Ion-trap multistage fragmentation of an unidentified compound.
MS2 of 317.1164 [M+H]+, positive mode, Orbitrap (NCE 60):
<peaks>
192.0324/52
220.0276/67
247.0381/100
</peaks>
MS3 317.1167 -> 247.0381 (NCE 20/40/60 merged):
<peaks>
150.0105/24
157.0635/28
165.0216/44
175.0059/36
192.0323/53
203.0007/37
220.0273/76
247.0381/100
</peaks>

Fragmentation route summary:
C16H18ClN4O+ -(C5H10)-> C11H8ClN4O+
- Suggest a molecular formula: C16H17ClN4O
- Give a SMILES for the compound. CC(C)CCn1cnc2c(cnn2-c2cccc(Cl)c2)c1=O
